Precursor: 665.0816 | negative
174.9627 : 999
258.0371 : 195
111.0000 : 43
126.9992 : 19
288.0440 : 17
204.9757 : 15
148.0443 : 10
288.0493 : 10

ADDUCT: [2M-H]-
FORMULA: C13H16ClNO5S
FRAGMENTS: 258.0371 C11H13ClNO2S-; 174.9627 C6H4ClO2S-; 111.0000 C6H4Cl-
SMILES: COc1c(C(=O)O)cc(Cl)cc1S(=O)(=O)N1CCC(C)C1
INSTRUMENT: Bruker timsTOF Pro 2
COLLISION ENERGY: 60 eV
CCS: 231.1
